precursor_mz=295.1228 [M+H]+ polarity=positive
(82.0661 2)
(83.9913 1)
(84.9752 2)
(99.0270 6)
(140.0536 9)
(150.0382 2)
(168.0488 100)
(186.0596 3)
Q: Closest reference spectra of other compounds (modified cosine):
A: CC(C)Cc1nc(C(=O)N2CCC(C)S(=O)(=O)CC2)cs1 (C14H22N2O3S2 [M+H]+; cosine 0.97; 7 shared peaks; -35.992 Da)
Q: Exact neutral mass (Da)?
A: 294.1150
Q: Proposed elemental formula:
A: C13H18N4O2S
Q: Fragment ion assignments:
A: 168.0488 C8H10NOS+, 140.0536 C7H10NS+
Q: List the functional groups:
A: amide; thiazole
Q: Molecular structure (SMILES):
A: c1(CN(C)C(=O)c2csc(CC(C)C)n2)noc(C)n1
Q: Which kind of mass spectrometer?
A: Bruker timsTOF Pro 2
Q: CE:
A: 40 eV
Q: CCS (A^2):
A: 166.4
